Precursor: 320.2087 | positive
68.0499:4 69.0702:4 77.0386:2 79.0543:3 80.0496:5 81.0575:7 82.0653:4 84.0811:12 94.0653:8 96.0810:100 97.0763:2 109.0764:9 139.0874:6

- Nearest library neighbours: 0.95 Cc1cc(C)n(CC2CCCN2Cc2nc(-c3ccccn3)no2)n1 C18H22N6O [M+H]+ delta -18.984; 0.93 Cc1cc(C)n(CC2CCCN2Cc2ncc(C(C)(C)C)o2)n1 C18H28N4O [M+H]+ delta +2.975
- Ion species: [M+H]+
- Neutral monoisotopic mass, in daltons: 319.2008
- Candidate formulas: C13H26FN5O3 (-1.7 ppm), C16H25N5O2 (+1.9 ppm), C11H26ClN9 (+4.6 ppm); 11 CHNOPSFCl formulas within 10 ppm
- What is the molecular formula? C16H25N5O2
- Report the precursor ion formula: C16H26N5O2+
- Interpreted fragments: 109.0764 C6H9N2+, 96.0810 C6H10N+, 94.0653 C6H8N+, 84.0811 C5H10N+, 81.0575 C5H7N+, 80.0496 C5H6N+, 69.0702 C5H9+, 68.0499 C4H6N+
- Deduced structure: COCCc1noc(CN2CCCC2Cn2nc(C)cc2C)n1
- MS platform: Bruker timsTOF Pro 2
- CE: 60 eV
- CCS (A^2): 169.4
